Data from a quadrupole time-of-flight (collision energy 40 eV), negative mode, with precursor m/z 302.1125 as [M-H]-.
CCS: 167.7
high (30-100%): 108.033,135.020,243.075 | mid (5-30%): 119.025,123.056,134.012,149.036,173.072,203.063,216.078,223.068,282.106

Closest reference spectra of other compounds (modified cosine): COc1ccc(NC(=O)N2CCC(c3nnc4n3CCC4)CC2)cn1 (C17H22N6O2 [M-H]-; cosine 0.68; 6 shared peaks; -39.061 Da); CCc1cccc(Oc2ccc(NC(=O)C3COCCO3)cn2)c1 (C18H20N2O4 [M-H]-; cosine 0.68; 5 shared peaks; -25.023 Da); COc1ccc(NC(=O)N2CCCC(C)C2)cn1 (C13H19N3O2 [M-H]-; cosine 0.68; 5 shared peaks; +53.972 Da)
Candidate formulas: C9H22ClN3O6 (+0.2 ppm), C8H22FN5O2S2 (-0.4 ppm), C8H22N3O7P (+0.8 ppm), C13H16F3N3O2 (+1.0 ppm), C12H21ClF3NO2 (-5.0 ppm); 32 CHNOPSFCl formulas within 10 ppm
Chemical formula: C13H16F3N3O2
Which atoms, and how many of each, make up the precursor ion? C13H15F3N3O2-
Can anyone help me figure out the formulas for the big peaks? 243.075 C11H10F3N2O-, 149.036 C7H5N2O2-, 135.020 C6H3N2O2-, 134.012 C6H2N2O2-, 108.033 C5H4N2O-
What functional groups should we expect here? methoxy; urea; pyridine; piperidine; trifluoromethyl
Assigned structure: COc1ccc(NC(=O)N2CCCC(C(F)(F)F)C2)cn1
